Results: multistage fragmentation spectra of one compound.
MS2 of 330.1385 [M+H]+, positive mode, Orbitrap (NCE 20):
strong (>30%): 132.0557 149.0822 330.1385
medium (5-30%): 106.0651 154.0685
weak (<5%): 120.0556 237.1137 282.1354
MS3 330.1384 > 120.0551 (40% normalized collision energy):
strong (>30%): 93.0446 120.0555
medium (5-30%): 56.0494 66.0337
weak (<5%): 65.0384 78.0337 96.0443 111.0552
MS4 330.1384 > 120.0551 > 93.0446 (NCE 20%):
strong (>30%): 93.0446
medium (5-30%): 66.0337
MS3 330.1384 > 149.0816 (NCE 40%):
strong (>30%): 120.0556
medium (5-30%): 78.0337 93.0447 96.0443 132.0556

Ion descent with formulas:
C16H20N5OS+ -(C10H14N2OS)-> C6H6N3+ -(CHN)-> C5H5N2+
C16H20N5OS+ -(C9H11NOS)-> C7H9N4+
Suggest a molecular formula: C16H19N5OS. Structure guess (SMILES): CSCCC(C(=O)NCc1nnc2ccccn12)n1cccc1.
